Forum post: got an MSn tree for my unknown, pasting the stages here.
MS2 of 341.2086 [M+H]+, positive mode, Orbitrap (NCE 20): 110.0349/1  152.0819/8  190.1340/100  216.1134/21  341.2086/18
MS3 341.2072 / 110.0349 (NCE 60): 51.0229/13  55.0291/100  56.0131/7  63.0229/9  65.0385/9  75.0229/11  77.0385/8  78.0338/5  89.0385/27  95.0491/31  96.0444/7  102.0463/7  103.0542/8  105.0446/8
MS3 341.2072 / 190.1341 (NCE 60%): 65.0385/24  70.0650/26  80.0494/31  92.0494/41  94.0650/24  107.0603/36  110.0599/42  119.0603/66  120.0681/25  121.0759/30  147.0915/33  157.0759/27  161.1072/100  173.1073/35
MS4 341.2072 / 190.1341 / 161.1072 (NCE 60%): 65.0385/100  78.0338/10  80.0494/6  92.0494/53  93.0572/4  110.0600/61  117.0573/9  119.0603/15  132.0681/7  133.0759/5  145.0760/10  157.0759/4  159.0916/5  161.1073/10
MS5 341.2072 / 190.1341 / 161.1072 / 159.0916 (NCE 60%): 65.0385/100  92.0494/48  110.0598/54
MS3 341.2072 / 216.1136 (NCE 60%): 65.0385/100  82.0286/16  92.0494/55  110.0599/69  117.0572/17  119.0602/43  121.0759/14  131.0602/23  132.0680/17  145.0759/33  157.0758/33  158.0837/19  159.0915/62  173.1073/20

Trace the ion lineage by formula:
C18H25N6O+, minus C14H21N3 gives C4H4N3O+
C18H25N6O+, minus C7H9N3O gives C11H16N3+, minus CH3N gives C10H13N2+, minus H2 gives C10H11N2+
C18H25N6O+, minus C6H11N3 gives C12H14N3O+
Q: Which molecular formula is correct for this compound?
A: C18H24N6O
Q: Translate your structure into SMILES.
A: C12CCCN1c1cccnc1CN(C(=O)Nc1cnn(C(C)C)c1)C2
